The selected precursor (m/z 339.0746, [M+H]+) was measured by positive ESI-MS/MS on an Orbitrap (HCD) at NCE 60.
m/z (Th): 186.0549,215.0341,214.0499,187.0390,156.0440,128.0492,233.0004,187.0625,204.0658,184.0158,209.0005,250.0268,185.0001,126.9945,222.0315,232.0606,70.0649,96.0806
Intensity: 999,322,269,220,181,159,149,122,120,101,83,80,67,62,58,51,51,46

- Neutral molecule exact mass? 338.0669
- m/z 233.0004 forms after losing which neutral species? C3H10N2O2
- State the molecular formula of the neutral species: C15H15ClN2O5
- What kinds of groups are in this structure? ester; urea; benzene ring; aryl chloride
- Known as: ethyl 4-(6-chloro-1,3-benzodioxol-5-yl)-6-methyl-2-oxo-1,2,3,4-tetrahydro-5-pyrimidinecarboxylate
- Any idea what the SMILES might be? CCOC(=O)C1=C(C)NC(=O)NC1c1cc2c(cc1Cl)OCO2
